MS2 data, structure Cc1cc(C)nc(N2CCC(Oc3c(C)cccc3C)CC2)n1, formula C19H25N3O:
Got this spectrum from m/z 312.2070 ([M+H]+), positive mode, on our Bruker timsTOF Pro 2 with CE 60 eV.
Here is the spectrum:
Mass = 67.029 80.050 81.057 94.066 107.061 108.069 109.076 122.085 123.092 124.089 135.092 136.088 148.088 150.104 162.103 176.118
Abundance = 80 100 66 109 734 389 187 70 80 74 206 667 999 813 486 371
annotation = - [C5H6N+] [C5H7N+] - [C6H7N2+] [C6H8N2+] [C6H9N2+] - - [C6H10N3+] [C8H11N2+] [C7H10N3+] [C8H10N3+] [C8H12N3+] [C9H12N3+] [C10H14N3+]
CCS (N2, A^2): 181.9
